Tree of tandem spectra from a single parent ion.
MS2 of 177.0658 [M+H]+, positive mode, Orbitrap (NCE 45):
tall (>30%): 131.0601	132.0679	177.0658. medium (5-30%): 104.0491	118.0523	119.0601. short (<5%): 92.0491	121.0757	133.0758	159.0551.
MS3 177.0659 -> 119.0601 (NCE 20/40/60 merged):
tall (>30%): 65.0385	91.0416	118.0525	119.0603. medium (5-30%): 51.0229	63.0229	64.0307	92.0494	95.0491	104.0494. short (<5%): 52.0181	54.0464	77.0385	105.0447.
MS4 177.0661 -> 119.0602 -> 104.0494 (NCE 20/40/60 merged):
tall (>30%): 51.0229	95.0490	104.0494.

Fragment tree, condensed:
C9H9N2O2+ -(C2H2O2)-> C7H7N2+ -(HN)-> C7H6N+
What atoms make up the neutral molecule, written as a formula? C9H8N2O2. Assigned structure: OC(=O)Cn1cnc2ccccc21.
